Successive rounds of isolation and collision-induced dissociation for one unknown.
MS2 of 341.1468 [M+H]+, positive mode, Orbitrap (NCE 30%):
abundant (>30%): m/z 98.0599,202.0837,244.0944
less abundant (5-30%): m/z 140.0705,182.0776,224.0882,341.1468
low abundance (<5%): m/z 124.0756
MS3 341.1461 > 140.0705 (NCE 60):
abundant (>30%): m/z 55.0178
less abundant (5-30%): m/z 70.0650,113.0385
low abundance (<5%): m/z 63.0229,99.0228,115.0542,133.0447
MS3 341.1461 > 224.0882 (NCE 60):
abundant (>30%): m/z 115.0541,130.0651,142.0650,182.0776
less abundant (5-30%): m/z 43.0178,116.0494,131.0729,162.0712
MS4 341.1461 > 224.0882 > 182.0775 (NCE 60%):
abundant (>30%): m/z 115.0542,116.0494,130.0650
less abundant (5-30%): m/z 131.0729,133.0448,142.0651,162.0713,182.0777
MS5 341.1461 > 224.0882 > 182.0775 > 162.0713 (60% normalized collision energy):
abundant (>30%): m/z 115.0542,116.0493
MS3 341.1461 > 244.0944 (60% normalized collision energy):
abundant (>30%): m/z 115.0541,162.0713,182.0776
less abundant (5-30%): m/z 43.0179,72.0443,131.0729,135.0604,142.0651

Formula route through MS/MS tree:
C17H20F3N2O2+ -(C10H10F3N)-> C7H10NO2+
C17H20F3N2O2+ -(C5H8FNO)-> C12H12F2NO+ -(C2H2O)-> C10H10F2N+ -(FH)-> C10H9FN+
C17H20F3N2O2+ -(C5H7NO)-> C12H13F3NO+
Q: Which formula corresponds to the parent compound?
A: C17H19F3N2O2
Q: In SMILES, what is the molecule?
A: O=C1CCCC(CC(=O)N2CCc3cccc(C(F)(F)F)c3C2)N1
